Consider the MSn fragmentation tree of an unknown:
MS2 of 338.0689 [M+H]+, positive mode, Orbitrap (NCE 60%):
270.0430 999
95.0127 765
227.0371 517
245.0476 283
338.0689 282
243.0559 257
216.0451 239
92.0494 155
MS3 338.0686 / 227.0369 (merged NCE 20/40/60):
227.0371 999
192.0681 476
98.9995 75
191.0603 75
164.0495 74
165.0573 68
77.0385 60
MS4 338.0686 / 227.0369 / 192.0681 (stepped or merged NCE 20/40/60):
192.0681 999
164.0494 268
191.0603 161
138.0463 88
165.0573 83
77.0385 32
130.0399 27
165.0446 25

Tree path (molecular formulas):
C18H13ClN3O2+, minus C5H5NO2 gives C13H8ClN2+, minus Cl gives C13H8N2+
State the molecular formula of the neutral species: C18H12ClN3O2. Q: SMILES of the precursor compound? O=C(Nc1ccc(Cl)c(-c2nc3ccccc3[nH]2)c1)c1ccco1.
